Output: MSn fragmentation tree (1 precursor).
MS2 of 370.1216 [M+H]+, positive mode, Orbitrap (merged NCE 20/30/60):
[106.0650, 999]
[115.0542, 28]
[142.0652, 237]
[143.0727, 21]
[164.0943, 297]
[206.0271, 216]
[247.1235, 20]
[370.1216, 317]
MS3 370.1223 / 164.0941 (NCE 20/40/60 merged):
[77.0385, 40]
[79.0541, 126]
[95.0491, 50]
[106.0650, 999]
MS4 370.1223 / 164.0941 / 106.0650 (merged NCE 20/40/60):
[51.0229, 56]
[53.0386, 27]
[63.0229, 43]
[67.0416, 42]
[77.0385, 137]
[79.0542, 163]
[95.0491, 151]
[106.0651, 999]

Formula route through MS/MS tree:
C19H20N3O3S+, minus C10H8NO2S gives C9H12N2O+, minus C2H4NO gives C7H8N+
Which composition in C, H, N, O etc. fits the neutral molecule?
C19H19N3O3S
Candidate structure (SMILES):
CNC(=O)Cc1ccc(NS(=O)(=O)c2c(C)ccc3cccnc23)cc1
